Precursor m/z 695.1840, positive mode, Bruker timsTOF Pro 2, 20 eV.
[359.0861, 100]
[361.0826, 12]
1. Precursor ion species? [2M+Na]+
2. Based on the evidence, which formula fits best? C16H20N2O2S2
